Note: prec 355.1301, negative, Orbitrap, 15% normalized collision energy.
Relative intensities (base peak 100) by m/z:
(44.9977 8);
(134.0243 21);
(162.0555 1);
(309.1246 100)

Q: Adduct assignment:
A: [M+HCOO]-
Q: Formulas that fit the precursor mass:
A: C18H18N2O3 (+0.5 ppm), C16H20F2N2S (+1.2 ppm), C13H18F4N2O2 (+4.7 ppm), C15H25ClF2S (-4.7 ppm); 21 CHNOPSFCl formulas within 5 ppm
Q: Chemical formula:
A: C18H18N2O3
Q: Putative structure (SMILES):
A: Cc1cc(C)cc(NC(=O)CCn2c(=O)oc3ccccc32)c1
